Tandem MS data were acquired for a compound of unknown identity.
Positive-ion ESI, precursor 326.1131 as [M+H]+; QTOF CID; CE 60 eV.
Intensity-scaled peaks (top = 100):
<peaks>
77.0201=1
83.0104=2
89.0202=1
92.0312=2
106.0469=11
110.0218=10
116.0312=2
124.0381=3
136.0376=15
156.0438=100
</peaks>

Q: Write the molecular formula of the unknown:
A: C12H15F4N3O3
Q: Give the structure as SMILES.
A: COC1(c2nnc(CN3CC(F)(F)C(F)(F)C3)o2)CCOC1
